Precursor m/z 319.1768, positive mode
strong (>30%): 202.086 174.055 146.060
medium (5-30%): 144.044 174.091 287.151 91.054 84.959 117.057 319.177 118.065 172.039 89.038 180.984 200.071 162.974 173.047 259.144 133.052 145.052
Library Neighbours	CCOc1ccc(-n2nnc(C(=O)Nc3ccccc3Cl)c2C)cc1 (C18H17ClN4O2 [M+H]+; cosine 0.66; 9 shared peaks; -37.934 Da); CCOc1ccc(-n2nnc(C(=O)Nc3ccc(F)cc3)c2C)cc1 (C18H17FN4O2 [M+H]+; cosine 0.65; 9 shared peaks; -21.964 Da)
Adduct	[M+H]+
Neutral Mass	318.1692
Candidate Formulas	C16H22N4O3 (+1.0 ppm), C16H30O2S2 (+2.5 ppm), C13H26ClF3N2O (+3.0 ppm), C10H23N8O2P (+4.3 ppm); 13 CHNOPSFCl formulas within 5 ppm
Formula	C16H22N4O3
Smiles	CCCNC(=O)c1nnn(-c2ccc(OCC)cc2)c1COC
Instrument	Orbitrap ID-X, MSn scans merged into one pseudo-MS2
Collision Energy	stepped or merged NCE 20/30/40/60
